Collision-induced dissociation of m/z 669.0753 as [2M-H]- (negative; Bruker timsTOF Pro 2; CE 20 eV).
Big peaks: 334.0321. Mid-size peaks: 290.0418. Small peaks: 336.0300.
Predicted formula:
C13H15ClFNO4S
